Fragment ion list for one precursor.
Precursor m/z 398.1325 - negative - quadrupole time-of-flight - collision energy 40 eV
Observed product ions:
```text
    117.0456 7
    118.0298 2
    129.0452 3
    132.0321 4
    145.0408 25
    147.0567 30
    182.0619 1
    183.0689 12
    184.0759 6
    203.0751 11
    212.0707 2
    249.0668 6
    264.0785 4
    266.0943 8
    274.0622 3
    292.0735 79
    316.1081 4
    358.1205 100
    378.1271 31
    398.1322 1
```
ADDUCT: [M-H]-
NEUTRAL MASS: 399.1394
PRECURSOR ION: C21H18F2N3O3-
FRAGMENTS: 378.1271 C21H17FN3O3-; 358.1205 C21H16N3O3-; 292.0735 C16H10N3O3-
NEUTRAL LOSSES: FH (hydrogen fluoride) to 378.1271
FORMULA: C21H19F2N3O3
RDBE: 13
GROUPS: amide; lactam; benzene ring
SMILES: CC(F)(F)C1(C(=O)Nc2ccc(C(=O)N3CC(=O)Nc4ccccc43)cc2)CC1
